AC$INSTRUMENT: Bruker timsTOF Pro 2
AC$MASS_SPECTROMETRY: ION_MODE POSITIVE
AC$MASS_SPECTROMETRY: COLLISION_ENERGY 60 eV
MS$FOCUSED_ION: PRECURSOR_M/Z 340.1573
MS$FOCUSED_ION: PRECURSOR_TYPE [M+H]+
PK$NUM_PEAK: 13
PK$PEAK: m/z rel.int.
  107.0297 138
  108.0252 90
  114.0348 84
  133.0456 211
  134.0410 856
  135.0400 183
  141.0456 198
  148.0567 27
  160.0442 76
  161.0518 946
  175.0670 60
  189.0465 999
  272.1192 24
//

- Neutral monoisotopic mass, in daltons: 339.1495
- Precursor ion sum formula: C18H19FN5O+
- Main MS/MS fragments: 189.0465 C10H6FN2O+; 161.0518 C9H6FN2+; 160.0442 C9H5FN2+; 134.0410 C8H5FN+; 108.0252 C6H3FN+; 107.0297 C7H4F+
- Fragment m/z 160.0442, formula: C9H5FN2+
- Precursor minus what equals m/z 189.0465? C8H13N3
- Elemental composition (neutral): C18H18FN5O
- Rings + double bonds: 12
- Substructures: amide; benzene ring; pyrrolidine; pyrazole; aryl fluoride
- Canonical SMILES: O=C(c1ccc(-n2cccn2)c(F)c1)N1CCCC1Cn1cccn1
